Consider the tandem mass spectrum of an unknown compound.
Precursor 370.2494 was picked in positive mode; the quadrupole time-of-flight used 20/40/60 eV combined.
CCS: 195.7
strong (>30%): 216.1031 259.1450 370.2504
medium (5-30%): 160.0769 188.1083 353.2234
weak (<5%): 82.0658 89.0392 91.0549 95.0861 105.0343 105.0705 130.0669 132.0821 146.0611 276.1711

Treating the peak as [M+H]+ leaves a neutral of 370.2494 - 1.0073 = 369.2421 Da.
Of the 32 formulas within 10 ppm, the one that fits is C22H31N3O2 (+1.3 ppm, RDBE 9).
Can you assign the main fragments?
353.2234 C22H29N2O2+, loss of ammonia (H3N)
276.1711 C15H22N3O2+, loss of C7H10
259.1450 C15H19N2O2+, loss of C7H13N
216.1031 C13H14NO2+, loss of C9H18N2
188.1083 C12H14NO+, loss of C10H18N2O
160.0769 C10H10NO+, loss of C12H22N2O
91.0549 C7H7+, loss of C15H25N3O2; benzyl/tropylium
Fragment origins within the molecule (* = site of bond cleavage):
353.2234 *CCN(CC1(*)CCCCC1)C(=O)c1ccc(CN2CCCCC2=O)cc1
276.1711 *NCCN(*)C(=O)c1ccc(CN2CCCCC2=O)cc1
216.1031 *C(=O)c1ccc(CN2CCCCC2=O)cc1
188.1083 *c1ccc(CN2CCCCC2=O)cc1
Match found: C22H31N3O2 / O=C1CCCCN1Cc1ccc(C(=O)N2CCNC3(CCCCC3)C2)cc1
